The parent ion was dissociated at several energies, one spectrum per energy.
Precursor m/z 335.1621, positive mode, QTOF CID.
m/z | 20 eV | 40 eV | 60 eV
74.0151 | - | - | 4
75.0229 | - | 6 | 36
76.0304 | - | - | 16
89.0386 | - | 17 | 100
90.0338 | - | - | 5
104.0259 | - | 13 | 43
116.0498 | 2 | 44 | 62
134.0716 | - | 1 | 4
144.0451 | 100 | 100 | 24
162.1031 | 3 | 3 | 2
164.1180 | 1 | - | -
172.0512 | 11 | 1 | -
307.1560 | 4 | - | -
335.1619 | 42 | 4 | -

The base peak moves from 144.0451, C9H6NO+, at the lowest energy to 89.0386, C7H5+, at the highest.
Adduct	[M+H]+
Formula	C18H18N6O
Name	2-{1-[4-(1H-1,2,3-triazol-1-yl)benzoyl]piperidin-2-yl}pyrimidine
Smiles	O=C(c1ccc(-n2ccnn2)cc1)N1CCCCC1c1ncccn1
